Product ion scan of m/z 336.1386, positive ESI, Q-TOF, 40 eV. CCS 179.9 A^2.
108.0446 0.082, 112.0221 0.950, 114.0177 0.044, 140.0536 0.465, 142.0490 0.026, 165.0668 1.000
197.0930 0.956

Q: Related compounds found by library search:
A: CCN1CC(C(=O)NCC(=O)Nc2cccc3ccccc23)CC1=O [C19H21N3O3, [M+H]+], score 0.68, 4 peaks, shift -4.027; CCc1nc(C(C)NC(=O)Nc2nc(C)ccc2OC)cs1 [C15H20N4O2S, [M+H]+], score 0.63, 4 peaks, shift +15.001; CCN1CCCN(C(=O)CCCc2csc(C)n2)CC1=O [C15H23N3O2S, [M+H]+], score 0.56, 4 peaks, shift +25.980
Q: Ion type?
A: [M+H]+
Q: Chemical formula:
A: C16H21N3O3S
Q: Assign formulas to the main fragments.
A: 197.0930 C9H13N2O3+; 165.0668 C8H9N2O2+; 112.0221 C5H6NS+
Q: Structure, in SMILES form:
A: COC(=O)C1=C(C)N(C)C(=O)N(C)C1c1cnc(C2CCC2)s1
